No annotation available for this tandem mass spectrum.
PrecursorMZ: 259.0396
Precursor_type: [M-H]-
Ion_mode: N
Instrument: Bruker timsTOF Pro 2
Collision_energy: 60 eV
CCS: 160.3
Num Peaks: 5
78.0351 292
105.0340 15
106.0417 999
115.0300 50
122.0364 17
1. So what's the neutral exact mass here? 260.0465
2. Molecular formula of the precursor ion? C12H8ClN4O-
3. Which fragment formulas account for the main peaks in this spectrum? 115.0300 C7H3N2-
4. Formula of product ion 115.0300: C7H3N2-
5. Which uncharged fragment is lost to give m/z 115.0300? C5H5ClN2O
6. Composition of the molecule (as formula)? C12H9ClN4O
7. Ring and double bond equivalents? 10
8. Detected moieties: benzene ring; pyrazole; aryl chloride
9. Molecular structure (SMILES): Cc1cc(-c2nc(-c3cccc(Cl)c3)no2)[nH]n1
